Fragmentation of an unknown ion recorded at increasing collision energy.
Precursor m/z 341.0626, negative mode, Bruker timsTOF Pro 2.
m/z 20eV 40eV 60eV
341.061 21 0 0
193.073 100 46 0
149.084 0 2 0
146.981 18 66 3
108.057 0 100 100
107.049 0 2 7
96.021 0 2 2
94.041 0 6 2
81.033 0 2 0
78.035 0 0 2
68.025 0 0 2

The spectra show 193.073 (C8H9N4O2-) as the strongest signal at low energy, with 108.057 (C5H6N3-) taking its place at high energy.
Ion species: [M-H]-. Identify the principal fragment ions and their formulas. 193.073 C8H9N4O2-; 146.981 C6H2ClF2-; 108.057 C5H6N3-. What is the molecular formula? C14H13ClF2N4O2. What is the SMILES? O=C(NCC1CCC(c2ncn[nH]2)O1)c1c(F)ccc(F)c1Cl.
